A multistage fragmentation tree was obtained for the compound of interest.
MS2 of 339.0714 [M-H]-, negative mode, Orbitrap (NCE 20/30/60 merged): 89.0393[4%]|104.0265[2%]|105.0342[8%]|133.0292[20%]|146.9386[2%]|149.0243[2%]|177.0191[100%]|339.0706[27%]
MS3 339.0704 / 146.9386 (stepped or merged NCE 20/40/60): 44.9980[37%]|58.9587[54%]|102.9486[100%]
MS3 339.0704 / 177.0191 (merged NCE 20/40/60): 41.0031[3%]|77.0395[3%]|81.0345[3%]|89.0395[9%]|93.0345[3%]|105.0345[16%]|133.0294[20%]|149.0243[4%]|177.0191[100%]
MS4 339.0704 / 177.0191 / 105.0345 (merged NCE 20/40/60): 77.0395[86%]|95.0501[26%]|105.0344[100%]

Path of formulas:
C15H15O9-, minus C6H10O5 gives C9H5O4-
- Which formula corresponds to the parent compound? C15H16O9
- What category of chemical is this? Coumarin glycosides
- Structure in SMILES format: O=c1ccc2cc(OC3OC(CO)C(O)C(O)C3O)c(O)cc2o1
- So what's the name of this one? Esculin
- Where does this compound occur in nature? Fraxinus ornus, Fraxinus longicuspis, among others
